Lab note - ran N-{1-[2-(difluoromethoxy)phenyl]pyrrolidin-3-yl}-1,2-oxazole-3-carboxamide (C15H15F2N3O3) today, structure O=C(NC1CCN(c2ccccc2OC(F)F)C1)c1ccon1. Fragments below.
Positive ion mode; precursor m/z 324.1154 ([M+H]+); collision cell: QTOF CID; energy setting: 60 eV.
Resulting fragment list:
77.039 74
95.028 54 C6H4F+
96.008 74 C4H2NO2+
132.045 58
133.053 72 C8H7NO+
144.081 70 C10H10N+
170.061 54 C11H8NO+
172.076 100
